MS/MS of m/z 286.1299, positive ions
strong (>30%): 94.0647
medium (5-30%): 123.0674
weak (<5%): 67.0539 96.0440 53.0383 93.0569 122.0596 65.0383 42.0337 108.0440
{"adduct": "[M+H]+", "neutral_mass": "285.1226", "candidate_formulas": "C14H15N5O2 (+0.2 ppm), C9H18F3N5S (-3.1 ppm), C9H15F4N5O (+4.7 ppm); 11 CHNOPSFCl formulas within 5 ppm", "formula": "C14H15N5O2", "fragments": "96.0440 C5H6NO+; 94.0647 C6H8N+", "smiles": "c1c(Cn2cnc3cnn(CC)c3c2=O)ccn(C)c1=O", "instrument": "Orbitrap ID-X", "collision_energy": "60% (normalized)"}
